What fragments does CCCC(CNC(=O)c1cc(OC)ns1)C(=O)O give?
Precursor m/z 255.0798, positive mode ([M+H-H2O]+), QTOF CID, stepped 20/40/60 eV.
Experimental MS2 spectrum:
strong (>30%): 141.9964 [C5H4NO2S+] 97.0653 [C6H9O+] 109.0287
medium (5-30%): 69.0705 [C5H9+] 98.9785 [C3HNOS+] 83.9904 [C3H2NS+] 255.0799 [C11H15N2O3S+] 171.0224 [C6H7N2O2S+]
